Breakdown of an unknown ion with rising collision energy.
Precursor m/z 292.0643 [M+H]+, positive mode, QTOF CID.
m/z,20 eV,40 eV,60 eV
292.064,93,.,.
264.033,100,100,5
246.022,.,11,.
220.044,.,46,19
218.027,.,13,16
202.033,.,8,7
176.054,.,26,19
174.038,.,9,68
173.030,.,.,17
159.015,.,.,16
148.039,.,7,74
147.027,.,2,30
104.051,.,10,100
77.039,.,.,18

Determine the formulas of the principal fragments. 264.033 C12H10NO4S+, 246.022 C12H8NO3S+, 220.044 C11H10NO2S+, 218.027 C11H8NO2S+, 176.054 C10H10NS+, 174.038 C10H8NS+, 173.030 C10H7NS+, 159.015 C9H5NS+. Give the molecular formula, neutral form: C14H13NO4S. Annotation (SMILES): CCOC(=O)c1sc(-c2cccc(C(=O)O)c2)nc1C.
